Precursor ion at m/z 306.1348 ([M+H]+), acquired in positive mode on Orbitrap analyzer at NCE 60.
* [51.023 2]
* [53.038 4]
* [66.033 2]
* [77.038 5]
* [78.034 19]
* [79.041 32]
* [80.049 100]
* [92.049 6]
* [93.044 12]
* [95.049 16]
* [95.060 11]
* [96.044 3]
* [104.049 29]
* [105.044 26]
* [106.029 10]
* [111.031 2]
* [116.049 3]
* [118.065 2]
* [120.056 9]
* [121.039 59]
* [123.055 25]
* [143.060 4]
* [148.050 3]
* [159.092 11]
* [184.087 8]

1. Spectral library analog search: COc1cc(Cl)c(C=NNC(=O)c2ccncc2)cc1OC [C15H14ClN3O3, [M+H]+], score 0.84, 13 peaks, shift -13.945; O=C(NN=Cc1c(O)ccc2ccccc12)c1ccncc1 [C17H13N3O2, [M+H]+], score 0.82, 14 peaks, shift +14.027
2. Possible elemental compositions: C9H16F5N5O (+0.1 ppm), C17H15N5O (-0.4 ppm), C9H17ClFN9 (-1.4 ppm); 16 CHNOPSFCl formulas within 5 ppm
3. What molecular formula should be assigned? C17H15N5O
4. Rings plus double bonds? 13
5. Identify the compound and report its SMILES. Cc1cn(-c2ccccc2)nc1C=NNC(=O)c1ccncc1
